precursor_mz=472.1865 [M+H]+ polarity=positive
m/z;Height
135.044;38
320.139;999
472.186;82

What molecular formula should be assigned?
C27H25N3O5
Exercise: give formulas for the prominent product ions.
320.139 C19H18N3O2+, 135.044 C8H7O2+
Proposed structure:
COc1cccc(C(=O)N(C(=O)c2cccc(OC)c2)c2c(C)n(C)n(-c3ccccc3)c2=O)c1
MS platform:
Orbitrap ID-X
Energy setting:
NCE 15%
